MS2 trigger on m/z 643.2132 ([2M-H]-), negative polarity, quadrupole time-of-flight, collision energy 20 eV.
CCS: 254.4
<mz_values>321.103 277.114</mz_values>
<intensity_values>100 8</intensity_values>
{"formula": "C14H18N4O3S", "precursor_ion": "C28H35N8O6S2-", "fragments": "277.114 C13H17N4OS-", "name": "2-({[1-ethyl-3-(propan-2-yl)-1H-pyrazol-4-yl]formamido}methyl)-1,3-thiazole-4-carboxylic acid", "smiles": "CCn1cc(C(=O)NCc2nc(C(=O)O)cs2)c(C(C)C)n1"}
